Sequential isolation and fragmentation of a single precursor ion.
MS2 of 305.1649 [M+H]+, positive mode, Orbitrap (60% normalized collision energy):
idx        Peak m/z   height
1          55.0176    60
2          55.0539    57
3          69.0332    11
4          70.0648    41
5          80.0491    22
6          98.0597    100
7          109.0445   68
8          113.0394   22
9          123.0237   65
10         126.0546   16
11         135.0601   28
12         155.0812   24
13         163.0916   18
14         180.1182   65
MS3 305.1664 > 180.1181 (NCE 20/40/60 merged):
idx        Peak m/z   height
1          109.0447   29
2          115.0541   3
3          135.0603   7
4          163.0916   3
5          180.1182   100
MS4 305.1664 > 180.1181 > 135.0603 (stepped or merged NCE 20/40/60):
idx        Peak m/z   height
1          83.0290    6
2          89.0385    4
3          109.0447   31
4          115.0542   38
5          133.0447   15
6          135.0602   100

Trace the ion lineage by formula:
C17H22FN2O2+ -(C6H7NO2)-> C11H15FN+ -(C2H7N)-> C9H8F+
formula: C17H21FN2O2
smiles: C(=O)(C1CCNC(=O)C1)N1CCC(Cc2ccc(F)cc2)C1
